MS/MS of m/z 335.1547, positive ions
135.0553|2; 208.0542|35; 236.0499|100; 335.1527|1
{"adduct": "[M+H]+", "candidate_formulas": "C21H19FN2O (-2.1 ppm), C10H21F3N4O5 (+3.0 ppm), C16H22N4O2S (+3.2 ppm), C9H25ClFN6O2P (+7.5 ppm), C13H23F5N2S (-8.3 ppm); 52 CHNOPSFCl formulas within 10 ppm", "formula": "C16H22N4O2S", "precursor_ion": "C16H23N4O2S+", "groups": "amide; thioether; piperidine; furan", "smiles": "Cc1occc1-c1nnc(SCC(=O)N2CCC(C)CC2)n1C", "name": "2-{[4-methyl-5-(2-methylfuran-3-yl)-4H-1,2,4-triazol-3-yl]sulfanyl}-1-(4-methylpiperidin-1-yl)ethan-1-one", "instrument": "Bruker timsTOF Pro 2", "collision_energy": "20 eV", "ccs": "256.8"}
